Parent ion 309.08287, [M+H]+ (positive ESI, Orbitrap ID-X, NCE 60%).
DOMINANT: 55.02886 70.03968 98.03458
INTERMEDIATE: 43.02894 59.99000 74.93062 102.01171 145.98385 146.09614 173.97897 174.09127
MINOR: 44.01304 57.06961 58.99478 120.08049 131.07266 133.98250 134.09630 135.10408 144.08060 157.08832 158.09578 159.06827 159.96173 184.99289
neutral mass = 308.0766
precursor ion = C13H17N4OS2+
fragments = 174.09127 C11H12NO+, 173.97897 C4H4N3OS2+, 145.98385 C3H4N3S2+, 102.01171 C2H4N3S+, 59.99000 CH2NS+
formula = C13H16N4OS2
rdbe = 8
groups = amide, aniline nitrogen, thioether, benzene ring
smiles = N(C(=O)CSc1nnc(N)s1)c1c(C)cccc1CC
